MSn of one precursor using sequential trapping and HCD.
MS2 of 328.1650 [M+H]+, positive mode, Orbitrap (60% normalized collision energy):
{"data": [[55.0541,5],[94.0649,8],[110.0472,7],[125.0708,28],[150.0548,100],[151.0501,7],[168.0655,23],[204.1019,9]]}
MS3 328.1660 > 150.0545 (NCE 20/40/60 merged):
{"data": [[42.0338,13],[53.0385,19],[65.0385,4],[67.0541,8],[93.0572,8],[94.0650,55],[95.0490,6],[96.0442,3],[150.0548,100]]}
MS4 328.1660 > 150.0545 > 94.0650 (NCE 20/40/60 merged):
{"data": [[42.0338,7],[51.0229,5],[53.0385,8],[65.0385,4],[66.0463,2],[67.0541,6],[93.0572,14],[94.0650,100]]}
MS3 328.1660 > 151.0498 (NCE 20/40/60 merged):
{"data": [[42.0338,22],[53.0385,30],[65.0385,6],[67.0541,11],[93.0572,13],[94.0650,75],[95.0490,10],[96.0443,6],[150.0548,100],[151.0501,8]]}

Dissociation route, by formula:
C18H22N3O3+ -(C10H14N2O)-> C8H8NO2+ -(C2O2)-> C6H8N+
C18H22N3O3+ -(C11H15NO)-> C7H7N2O2+
{"formula": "C18H21N3O3", "smiles": "COc1ccc(NC(=O)c2c(C)cc(C)n(CC3CC3)c2=O)cn1"}
